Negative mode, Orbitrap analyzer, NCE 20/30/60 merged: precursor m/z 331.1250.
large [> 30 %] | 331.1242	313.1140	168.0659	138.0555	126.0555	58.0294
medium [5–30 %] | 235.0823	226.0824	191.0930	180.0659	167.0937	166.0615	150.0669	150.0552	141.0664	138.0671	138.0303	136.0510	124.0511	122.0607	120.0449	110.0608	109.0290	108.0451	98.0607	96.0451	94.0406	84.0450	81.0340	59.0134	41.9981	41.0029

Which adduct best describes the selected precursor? [M-H]-. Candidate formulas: C13H27ClFO4P (+1.0 ppm), C12H20N4O7 (-2.8 ppm), C12H26ClFN2O3S (-4.2 ppm); 34 CHNOPSFCl formulas within 5 ppm. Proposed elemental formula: C12H20N4O7. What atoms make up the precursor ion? C12H19N4O7-. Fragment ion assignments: 313.1140 C12H17N4O6-; 168.0659 C8H10NO3-; 138.0555 C7H8NO2-; 126.0555 C6H8NO2-; 58.0294 C2H4NO-. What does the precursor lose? H2O (water) to 313.1140. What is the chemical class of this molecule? Carboxylic acids and derivatives / Carboxylic acid derivatives. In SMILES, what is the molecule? CC(=O)NC1C(N=C(N)N)C=C(C(=O)O)OC1C(O)C(O)CO. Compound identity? Zanamivir.
